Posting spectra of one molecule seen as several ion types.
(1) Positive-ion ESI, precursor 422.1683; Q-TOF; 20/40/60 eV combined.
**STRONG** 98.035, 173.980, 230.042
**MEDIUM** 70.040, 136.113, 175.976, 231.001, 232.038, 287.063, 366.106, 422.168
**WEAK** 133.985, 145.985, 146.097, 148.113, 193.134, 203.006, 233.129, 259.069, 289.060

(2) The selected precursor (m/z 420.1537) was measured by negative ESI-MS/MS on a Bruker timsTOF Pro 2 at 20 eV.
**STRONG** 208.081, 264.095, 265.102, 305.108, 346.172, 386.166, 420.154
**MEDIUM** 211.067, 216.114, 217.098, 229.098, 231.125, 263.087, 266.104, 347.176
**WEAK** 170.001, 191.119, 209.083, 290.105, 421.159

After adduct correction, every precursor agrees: 421.1610 from 422.1683 as [M+H]+; 421.1610 from 420.1537 as [M-H]-.
Formula: C19H27N5O2S2
Fragments: from the [M+H]+ precursor, 366.106 C15H20N5O2S2+, 287.063 C10H15N4O2S2+, 230.042 C8H12N3OS2+, 173.980 C4H4N3OS2+, 136.113 C9H14N+
Smiles: Cc1cc(C)c(NC(=O)CNC(=O)CSc2nnc(NC(C)(C)C)s2)c(C)c1
